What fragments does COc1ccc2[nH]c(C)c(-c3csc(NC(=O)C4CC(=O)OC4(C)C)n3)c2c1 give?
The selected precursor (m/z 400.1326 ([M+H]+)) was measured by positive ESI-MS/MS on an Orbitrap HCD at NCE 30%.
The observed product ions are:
data = [(260.0851,36,"C13H14N3OS+"),(271.0415,3),(286.0647,100,"C14H12N3O2S+"),(314.0960,13,"C16H16N3O2S+"),(342.0906,56,"C17H16N3O3S+"),(382.1220,3,"C20H20N3O3S+"),(400.1322,3,"C20H22N3O4S+")]
